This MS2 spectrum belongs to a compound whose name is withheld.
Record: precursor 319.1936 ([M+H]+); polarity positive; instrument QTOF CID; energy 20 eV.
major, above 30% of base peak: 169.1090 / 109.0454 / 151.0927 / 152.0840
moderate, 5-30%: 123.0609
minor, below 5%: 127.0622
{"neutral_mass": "318.1856", "fragments": "169.1090 C7H13N4O+; 152.0840 C7H10N3O+; 151.0927 C10H12F+; 127.0622 C4H7N4O+; 109.0454 C7H6F+", "formula": "C17H23FN4O", "groups": "amide, benzene ring, aryl fluoride", "smiles": "Cc1c(C(=O)NC(c2ccccc2F)C(C)C)nnn1C(C)C"}
